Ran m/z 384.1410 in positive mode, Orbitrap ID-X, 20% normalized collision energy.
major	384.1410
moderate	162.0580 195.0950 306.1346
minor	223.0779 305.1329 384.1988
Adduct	[M+H-H2O]+
Formula	C17H27N3O4S2
Precursor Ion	C17H26N3O3S2+
Fragments	305.1329 C16H21N2O2S+, 195.0950 C10H15N2S+, 162.0580 C6H12NO2S+
Smiles	CS(=O)(=O)N1CCC(C(=O)N2CCN(CC(O)c3cccs3)CC2)CC1
